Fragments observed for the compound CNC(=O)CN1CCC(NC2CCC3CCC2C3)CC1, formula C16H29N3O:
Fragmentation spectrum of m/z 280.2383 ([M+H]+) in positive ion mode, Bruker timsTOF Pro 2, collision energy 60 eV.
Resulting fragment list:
65.039=4 67.055=32 68.050=5 69.070=4 70.066=3 79.055=7 80.049=3 81.057=5 81.070=7 84.081=30 94.065=4 96.081=100 101.071=7 107.087=2 109.101=8 124.076=11
